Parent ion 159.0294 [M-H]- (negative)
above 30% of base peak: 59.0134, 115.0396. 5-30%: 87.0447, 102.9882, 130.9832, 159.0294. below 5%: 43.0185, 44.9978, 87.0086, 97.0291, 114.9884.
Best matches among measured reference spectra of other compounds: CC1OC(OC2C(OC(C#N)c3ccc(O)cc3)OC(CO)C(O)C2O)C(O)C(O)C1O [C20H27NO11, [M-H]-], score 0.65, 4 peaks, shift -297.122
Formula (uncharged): C6H8O5
Is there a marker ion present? 59.0134 = acetate or sugar cross-ring ion
Any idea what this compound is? 2-Oxoadipic acid
Enter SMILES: C(CCC(=O)O)C(=O)C(=O)O
Reported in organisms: Homo sapiens
Which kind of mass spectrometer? Orbitrap ID-X
CE: NCE 20%
